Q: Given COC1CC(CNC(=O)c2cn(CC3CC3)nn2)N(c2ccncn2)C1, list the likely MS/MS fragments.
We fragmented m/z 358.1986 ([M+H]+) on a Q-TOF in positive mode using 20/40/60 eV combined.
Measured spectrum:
30-100%: [192.1141 [C10H14N3O+],358.1993 [C17H24N7O2+]]
5-30%: [120.0567 [C6H6N3+],160.0880 [C9H10N3+]]
0-5%: [108.0569 [C5H6N3+],121.0643,146.0726 [C8H8N3+],151.0753,152.0830 [C7H10N3O+],219.1249 [C11H15N4O+],235.1196 [C11H15N4O2+]]
